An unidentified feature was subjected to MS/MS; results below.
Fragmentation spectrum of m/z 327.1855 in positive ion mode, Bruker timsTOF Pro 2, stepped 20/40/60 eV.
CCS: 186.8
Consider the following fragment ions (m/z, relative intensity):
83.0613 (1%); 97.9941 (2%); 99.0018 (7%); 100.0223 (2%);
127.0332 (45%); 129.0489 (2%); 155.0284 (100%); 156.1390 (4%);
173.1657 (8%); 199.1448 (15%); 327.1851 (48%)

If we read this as [M+H]+, the neutral should be 327.1855 - 1.0073 = 326.1782 Da.
Even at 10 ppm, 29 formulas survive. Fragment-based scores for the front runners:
C15H26N4O2S +1.8 ppm, 100%
C14H28ClFN2O3 +3.0 ppm, 88%
C13H28FN2O4P +3.5 ppm, 93%
C10H27ClN8S +4.4 ppm, 56%
Most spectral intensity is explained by C15H26N4O2S; it sits at +1.8 ppm with RDBE 5.
Identify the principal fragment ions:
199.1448 C10H19N2O2+, loss of C5H8N2S
173.1657 C9H21N2O+, loss of C6H6N2OS
156.1390 C9H18NO+, loss of C6H9N3OS
155.0284 C6H7N2OS+, loss of C9H20N2O
127.0332 C5H7N2S+, loss of C10H20N2O2
99.0018 C3H3N2S+, loss of C12H24N2O2
Annotation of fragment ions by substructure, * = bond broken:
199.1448 *C(=O)NCC1CN(CC(C)C)CCO1
173.1657 *NCC1CN(CC(C)C)CCO1
156.1390 *CC1CN(CC(C)C)CCO1
155.0284 *C(=O)c1cnc(NCC)s1
The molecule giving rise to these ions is CCNc1ncc(C(=O)NCC2CN(CC(C)C)CCO2)s1 (C15H26N4O2S).
